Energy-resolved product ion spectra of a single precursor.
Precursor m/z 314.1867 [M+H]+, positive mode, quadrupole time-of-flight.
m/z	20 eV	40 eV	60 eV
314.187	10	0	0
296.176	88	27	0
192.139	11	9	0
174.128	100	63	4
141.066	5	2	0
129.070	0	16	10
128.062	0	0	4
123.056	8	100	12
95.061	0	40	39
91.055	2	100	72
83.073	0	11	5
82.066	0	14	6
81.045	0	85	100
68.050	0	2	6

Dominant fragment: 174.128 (C12H16N+) at low energy, 81.045 (C4H5N2+) at high energy.
FRAGMENTS	296.176 C18H22N3O+, 192.139 C12H18NO+, 174.128 C12H16N+, 129.070 C10H9+, 123.056 C6H7N2O+, 95.061 C5H7N2+, 91.055 C7H7+, 83.073 C5H9N+
FORMULA	C18H23N3O2
SMILES	O=C(CCc1c[nH]cn1)N1CCCC1(CO)Cc1ccccc1
